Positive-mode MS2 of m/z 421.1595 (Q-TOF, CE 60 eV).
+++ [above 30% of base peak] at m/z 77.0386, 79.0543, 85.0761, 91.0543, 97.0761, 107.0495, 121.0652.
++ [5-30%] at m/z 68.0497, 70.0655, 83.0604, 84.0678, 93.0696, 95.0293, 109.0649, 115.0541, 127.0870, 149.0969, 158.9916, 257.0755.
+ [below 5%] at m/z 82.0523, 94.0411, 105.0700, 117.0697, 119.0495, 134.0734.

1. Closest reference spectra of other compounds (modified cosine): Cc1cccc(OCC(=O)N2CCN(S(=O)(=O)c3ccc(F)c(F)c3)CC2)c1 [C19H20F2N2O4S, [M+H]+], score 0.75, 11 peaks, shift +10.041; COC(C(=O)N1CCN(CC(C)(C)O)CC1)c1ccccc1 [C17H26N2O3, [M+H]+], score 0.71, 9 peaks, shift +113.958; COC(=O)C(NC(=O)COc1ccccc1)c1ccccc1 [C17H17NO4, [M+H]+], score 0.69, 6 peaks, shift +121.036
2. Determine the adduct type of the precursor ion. [M+H]+
3. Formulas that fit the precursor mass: C21H25FN2O4S (+0.8 ppm), C16H28F4N2O2S2 (-1.5 ppm), C24H24N2O3S (+3.5 ppm), C15H27F3N2O6S (-4.7 ppm), C24H21FN2O4 (+8.8 ppm); 187 CHNOPSFCl formulas within 10 ppm
4. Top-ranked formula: C21H25FN2O4S
5. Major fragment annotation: 121.0652 C8H9O+, 91.0543 C7H7+, 77.0386 C6H5+
6. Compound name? 1-[4-(4-fluorobenzenesulfonyl)piperazin-1-yl]-2-[2-(propan-2-yl)phenoxy]ethan-1-one
7. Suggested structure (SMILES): CC(C)c1ccccc1OCC(=O)N1CCN(S(=O)(=O)c2ccc(F)cc2)CC1
